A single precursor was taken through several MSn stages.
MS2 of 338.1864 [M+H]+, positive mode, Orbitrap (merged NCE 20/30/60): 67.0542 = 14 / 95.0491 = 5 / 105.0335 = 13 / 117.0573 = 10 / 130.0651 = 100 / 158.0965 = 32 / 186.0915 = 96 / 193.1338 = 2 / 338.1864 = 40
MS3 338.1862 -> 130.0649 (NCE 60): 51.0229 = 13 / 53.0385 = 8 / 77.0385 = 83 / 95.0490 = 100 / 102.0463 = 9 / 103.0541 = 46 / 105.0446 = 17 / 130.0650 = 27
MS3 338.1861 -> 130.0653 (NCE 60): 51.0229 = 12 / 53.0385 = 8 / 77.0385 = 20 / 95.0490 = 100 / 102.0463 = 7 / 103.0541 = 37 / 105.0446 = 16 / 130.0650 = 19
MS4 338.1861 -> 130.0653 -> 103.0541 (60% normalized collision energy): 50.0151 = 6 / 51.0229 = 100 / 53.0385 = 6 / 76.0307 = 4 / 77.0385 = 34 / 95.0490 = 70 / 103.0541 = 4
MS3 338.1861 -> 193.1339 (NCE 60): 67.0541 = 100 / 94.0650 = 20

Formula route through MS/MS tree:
C20H24N3O2+ -(C11H16N2O2)-> C9H8N+ -(CHN)-> C8H7+
C20H24N3O2+ -(C9H7NO)-> C11H17N2O+
What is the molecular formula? C20H23N3O2
Best-matching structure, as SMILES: C(CCc1cc(-c2ccccc2)no1)N(C)C(=O)C1(C#N)CCCC1
